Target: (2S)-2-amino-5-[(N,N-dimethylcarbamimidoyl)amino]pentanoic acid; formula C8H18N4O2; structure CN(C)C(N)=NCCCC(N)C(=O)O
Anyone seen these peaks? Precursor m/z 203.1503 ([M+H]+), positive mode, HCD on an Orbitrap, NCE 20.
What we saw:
46.0652 : 44 = C2H8N+ / 70.0651 : 23 = C4H8N+ / 71.0603 : 5 = C3H7N2+ / 72.0807 : 3 = C4H10N+ / 88.0869 : 34 = C3H10N3+ / 115.0866 : 3 = C5H11N2O+ / 116.0706 : 37 = C5H10NO2+ / 158.0926 : 8 = C6H12N3O2+ / 158.1289 : 23 = C7H16N3O+ / 203.1505 : 100 = C8H19N4O2+
